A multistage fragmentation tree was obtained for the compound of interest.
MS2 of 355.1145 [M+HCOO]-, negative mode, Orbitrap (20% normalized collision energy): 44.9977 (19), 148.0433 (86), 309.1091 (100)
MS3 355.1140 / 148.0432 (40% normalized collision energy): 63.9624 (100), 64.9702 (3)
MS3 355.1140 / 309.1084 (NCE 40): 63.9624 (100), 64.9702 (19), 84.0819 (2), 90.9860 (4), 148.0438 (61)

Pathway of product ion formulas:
C13H21F2N2O5S-, minus C8H11F2NO3 gives C5H10NO2S-
C13H21F2N2O5S-, minus CH2O2 gives C12H19F2N2O3S-
Question: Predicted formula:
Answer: C12H20F2N2O3S
Question: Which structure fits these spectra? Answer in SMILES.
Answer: O=C(NC1CCC(F)(F)CC1)N1CCCS(=O)(=O)CC1
